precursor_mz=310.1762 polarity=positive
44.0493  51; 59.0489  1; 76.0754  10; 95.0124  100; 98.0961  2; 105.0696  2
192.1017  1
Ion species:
[M+H]+
Exact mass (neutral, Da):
309.1689
Formulas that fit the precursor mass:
C15H23N3O4 (+0.2 ppm), C8H20F5N7 (-3.6 ppm), C18H22F3N (-4.9 ppm); 10 CHNOPSFCl formulas within 5 ppm
Empirical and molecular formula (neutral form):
C15H23N3O4
Write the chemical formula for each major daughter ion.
95.0124 C5H3O2+; 76.0754 C3H10NO+; 44.0493 C2H6N+
Output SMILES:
COCCNC(=O)NCC1CCN(C(=O)c2ccoc2)CC1
Instrument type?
Orbitrap ID-X
CE:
NCE 60
